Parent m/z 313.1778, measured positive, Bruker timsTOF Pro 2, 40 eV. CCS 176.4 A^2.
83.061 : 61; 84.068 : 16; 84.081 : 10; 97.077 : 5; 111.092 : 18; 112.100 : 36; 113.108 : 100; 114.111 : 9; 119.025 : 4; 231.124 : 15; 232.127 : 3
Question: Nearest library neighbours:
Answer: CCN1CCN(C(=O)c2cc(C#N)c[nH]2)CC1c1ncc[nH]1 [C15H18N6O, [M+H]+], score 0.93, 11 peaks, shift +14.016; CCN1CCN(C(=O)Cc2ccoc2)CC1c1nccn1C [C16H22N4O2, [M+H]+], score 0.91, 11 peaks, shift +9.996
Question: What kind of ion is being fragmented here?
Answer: [M+H]+
Question: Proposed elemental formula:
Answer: C16H20N6O
Question: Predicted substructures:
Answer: amide, tertiary amine, nitrile, piperazine, imidazole
Question: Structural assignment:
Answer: CCN1CCN(C(=O)c2cc(C#N)c[nH]2)CC1c1nccn1C
